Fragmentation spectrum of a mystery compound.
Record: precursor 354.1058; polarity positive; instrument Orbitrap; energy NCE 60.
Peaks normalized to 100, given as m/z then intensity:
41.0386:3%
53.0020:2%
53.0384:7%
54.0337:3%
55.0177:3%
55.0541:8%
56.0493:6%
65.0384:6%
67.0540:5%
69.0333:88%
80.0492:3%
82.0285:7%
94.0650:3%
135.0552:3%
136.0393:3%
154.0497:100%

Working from [M+H]+: M = 354.1058 - 1.0073 = 353.0985 Da.
Formula: C16H14F3N3O3, -0.6 ppm, RDBE 10 (one of 50 candidates at 5 ppm).
With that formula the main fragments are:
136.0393 C7H6NO2+, loss of C9H9F3N2O
135.0552 C7H7N2O+, loss of C9H8F3NO2
82.0285 C4H4NO+, loss of C12H11F3N2O2
80.0492 C5H6N+, loss of C11H9F3N2O3
69.0333 C4H5O+, loss of C12H10F3N3O2
56.0493 C3H6N+, loss of C13H9F3N2O3
41.0386 C3H5+, loss of C13H10F3N3O3
Portions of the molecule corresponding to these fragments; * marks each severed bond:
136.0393 *C(=O)c1cc(C2CC2)on1
82.0285 *C(=O)N1CC(*)C1
80.0492 *c1ccnc(*)c1
56.0493 *C1CN(*)C1
The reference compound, O(c1ccnc(C(F)(F)F)c1)C1CN(C(=O)c2cc(C3CC3)on2)C1, has the formula C16H14F3N3O3.
